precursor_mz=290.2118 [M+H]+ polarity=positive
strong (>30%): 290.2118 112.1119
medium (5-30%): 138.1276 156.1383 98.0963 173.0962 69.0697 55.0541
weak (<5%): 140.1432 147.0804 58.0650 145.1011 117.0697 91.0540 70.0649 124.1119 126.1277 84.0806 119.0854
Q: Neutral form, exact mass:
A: 289.2042
Q: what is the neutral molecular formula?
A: C18H27NO2
Q: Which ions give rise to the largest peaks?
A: 173.0962 C12H13O+, 156.1383 C9H18NO+, 140.1432 C9H18N+, 138.1276 C9H16N+, 112.1119 C7H14N+, 98.0963 C6H12N+, 69.0697 C5H9+, 55.0541 C4H7+
Q: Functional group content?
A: alcohol; tertiary amine; benzene ring; piperidine
Q: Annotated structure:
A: CC1CCCN(CC(O)COc2ccc3c(c2)CCC3)C1
Q: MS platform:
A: Orbitrap ID-X, MSn scans merged into one pseudo-MS2
Q: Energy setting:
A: NCE 20/40/45/60 merged
